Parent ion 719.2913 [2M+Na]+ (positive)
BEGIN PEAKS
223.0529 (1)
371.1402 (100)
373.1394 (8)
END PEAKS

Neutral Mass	348.1508
Formula	C18H24N2O3S
Fragments	371.1402 C18H24N2NaO3S+
Groups	amide; methoxy; benzene ring; thiazole
Smiles	COCC(C)(NC(=O)CCn1c(C)c(C)sc1=O)c1ccccc1
Instrument	Bruker timsTOF Pro 2
Collision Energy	20/40/60 eV combined
Ccs	262.4
